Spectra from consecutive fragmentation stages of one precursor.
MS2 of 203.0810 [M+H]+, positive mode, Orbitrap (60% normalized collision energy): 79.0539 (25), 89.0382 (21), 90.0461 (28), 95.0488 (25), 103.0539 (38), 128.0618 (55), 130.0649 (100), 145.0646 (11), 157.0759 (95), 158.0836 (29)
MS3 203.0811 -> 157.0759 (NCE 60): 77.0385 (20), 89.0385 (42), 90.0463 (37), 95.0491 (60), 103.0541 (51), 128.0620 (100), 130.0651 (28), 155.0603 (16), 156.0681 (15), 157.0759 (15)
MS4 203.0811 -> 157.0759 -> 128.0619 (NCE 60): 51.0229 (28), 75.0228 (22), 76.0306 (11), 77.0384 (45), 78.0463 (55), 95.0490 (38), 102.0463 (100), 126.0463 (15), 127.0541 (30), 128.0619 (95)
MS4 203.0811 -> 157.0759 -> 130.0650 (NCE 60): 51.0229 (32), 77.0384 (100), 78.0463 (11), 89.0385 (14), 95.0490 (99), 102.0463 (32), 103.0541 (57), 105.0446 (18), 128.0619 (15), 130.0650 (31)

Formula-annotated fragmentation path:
C11H11N2O2+ -(CH2O2)-> C10H9N2+ -(HN2)-> C10H8+
C11H11N2O2+ -(CH2O2)-> C10H9N2+ -(CHN)-> C9H8N+
1. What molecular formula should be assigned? C11H10N2O2
2. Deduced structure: O=C(O)Cc1ccc(-n2cccn2)cc1
